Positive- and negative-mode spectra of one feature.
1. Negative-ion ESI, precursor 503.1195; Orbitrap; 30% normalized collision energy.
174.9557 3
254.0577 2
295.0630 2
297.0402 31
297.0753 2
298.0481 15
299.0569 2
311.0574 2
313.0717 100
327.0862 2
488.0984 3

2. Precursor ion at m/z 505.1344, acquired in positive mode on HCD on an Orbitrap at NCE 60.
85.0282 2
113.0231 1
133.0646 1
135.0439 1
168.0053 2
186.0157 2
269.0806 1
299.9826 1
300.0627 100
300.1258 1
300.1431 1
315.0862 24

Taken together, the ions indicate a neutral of 504.1268 from 503.1195 as [M-H]-; 504.1271 from 505.1344 as [M+H]+.
Q: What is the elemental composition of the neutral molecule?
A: C24H24O12
Q: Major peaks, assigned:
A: from the [M+H]+ precursor, 315.0862 C17H15O6+; 300.0627 C16H12O6+
Q: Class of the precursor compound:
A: Phenylpropanoids and polyketides > Flavonoids
Q: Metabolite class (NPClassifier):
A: Shikimates and Phenylpropanoids; Flavonoids; Flavones
Q: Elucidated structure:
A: COC(=O)C1OC(Oc2cc3oc(-c4ccc(OC)cc4)cc(=O)c3c(O)c2OC)C(O)C(O)C1O
Q: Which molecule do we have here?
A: Comanthosid A
Q: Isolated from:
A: Comanthosphace japonica
